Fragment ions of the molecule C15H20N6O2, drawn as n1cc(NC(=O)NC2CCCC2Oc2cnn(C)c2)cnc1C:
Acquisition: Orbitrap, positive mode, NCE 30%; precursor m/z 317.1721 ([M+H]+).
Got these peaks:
above 30% of base peak: m/z 84.0804 [C5H10N+] / 136.0502 [C6H6N3O+]
5-30%: m/z 67.0539 [C5H7+] / 99.0549 [C4H7N2O+] / 110.0708 [C5H8N3+] / 148.0753 [C9H10NO+] / 156.0650 / 165.1021 [C9H13N2O+] / 182.1284 [C9H16N3O+] / 208.1076 [C10H14N3O2+]
